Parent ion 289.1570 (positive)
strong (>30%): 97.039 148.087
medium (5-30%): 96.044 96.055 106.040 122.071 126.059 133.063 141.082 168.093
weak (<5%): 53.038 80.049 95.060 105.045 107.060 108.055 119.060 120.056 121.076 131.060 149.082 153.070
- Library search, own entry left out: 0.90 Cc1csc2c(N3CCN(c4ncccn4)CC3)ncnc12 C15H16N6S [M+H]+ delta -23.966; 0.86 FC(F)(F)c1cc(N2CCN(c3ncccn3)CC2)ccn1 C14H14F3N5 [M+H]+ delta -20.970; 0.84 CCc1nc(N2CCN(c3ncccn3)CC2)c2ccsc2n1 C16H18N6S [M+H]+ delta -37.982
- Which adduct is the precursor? [M+H]+
- Neutral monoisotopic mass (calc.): 288.1499
- Based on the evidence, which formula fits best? C14H17FN6
- Sum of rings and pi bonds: 9
- Chemical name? 4-ethyl-5-fluoro-6-[4-(pyrimidin-2-yl)piperazin-1-yl]pyrimidine
- Any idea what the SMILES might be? C1CN(c2ncccn2)CCN1c1ncnc(CC)c1F
- MS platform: Orbitrap ID-X
- Which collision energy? NCE 60
